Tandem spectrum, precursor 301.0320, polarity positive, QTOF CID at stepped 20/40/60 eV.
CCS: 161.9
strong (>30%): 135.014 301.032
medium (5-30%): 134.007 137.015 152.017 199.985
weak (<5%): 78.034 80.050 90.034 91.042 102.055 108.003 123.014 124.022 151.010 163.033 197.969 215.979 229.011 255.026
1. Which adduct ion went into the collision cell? [M+H]+
2. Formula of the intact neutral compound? C11H12N2O4S2
3. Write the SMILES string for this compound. CC(C(=O)O)N(C)S(=O)(=O)c1cnc2ccsc2c1
